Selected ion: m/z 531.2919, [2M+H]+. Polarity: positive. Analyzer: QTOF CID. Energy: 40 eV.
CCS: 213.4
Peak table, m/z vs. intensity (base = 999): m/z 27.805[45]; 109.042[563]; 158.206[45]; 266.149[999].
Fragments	266.149 C13H20N3O3+
Formula	C13H19N3O3
Rdbe	6
Smiles	Cn1cc(C(=O)N2CCCC(CCC(=O)O)C2)cn1
Name	3-[1-(1-methyl-1H-pyrazole-4-carbonyl)piperidin-3-yl]propanoic acid
